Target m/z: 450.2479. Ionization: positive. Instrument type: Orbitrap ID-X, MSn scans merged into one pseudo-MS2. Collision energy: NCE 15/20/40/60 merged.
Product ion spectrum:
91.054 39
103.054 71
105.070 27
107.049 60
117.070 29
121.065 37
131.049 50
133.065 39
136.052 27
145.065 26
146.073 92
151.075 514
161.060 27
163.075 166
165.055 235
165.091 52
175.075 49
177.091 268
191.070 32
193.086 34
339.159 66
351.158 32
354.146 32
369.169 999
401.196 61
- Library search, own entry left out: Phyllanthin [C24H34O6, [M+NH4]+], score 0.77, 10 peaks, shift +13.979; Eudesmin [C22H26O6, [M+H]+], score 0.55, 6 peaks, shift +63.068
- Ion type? [M+NH4]+
- Molecular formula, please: C24H32O7
- Which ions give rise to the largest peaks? 369.169 C22H25O5+; 177.091 C11H13O2+; 151.075 C9H11O2+
- Predicted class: Lignans, neolignans and related compounds > Dibenzylbutane lignans
- Functional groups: methoxy, benzene ring
- Proper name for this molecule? Niranthin
- Give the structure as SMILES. COCC(Cc1ccc(OC)c(OC)c1)C(COC)Cc1cc(OC)c2c(c1)OCO2
